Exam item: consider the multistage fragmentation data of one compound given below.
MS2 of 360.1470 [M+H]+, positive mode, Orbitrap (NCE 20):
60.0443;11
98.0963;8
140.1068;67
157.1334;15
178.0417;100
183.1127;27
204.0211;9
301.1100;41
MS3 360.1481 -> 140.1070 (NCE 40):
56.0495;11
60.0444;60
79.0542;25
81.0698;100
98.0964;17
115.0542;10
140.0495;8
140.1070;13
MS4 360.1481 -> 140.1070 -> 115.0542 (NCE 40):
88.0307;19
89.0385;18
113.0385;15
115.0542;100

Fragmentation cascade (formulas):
C19H23ClN3O2+ -(C11H9ClN2O)-> C8H14NO+
Question: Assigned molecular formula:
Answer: C19H22ClN3O2
Question: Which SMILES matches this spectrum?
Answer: c1c(-c2ccc(Cl)cc2)c[nH]c1C(=O)NC1CCC(NC(C)=O)CC1
